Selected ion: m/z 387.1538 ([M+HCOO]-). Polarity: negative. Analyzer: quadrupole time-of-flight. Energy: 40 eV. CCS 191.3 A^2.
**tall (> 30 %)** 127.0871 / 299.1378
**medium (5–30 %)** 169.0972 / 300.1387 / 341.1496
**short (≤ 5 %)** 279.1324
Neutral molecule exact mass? 342.1555. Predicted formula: C17H21F3N2O2. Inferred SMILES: CC(=O)N1CCCC(C(=O)NCc2ccc(C(F)(F)F)cc2C)C1. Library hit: 1-acetyl-N-{[2-methyl-4-(trifluoromethyl)phenyl]methyl}piperidine-3-carboxamide.
